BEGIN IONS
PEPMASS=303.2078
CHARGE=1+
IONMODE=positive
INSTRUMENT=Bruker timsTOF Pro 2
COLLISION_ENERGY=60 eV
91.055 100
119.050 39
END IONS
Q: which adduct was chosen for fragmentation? [M+H]+
If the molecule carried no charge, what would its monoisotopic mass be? 302.1994
Molecular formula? C18H26N2O2
Formula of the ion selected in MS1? C18H27N2O2+
Hydrogen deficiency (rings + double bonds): 7
Any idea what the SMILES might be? C1CN(C(=O)c2ccc(C)cc2)CCN1CC1CCOCC1
What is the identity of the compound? 1-(4-methylbenzoyl)-4-[(oxan-4-yl)methyl]piperazine
